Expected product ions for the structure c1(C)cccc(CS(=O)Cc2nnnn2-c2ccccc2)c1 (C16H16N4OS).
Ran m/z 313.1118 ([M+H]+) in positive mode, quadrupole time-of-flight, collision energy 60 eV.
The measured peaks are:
strong (>30%): 77.039 79.054 105.070
medium (5-30%): 103.055
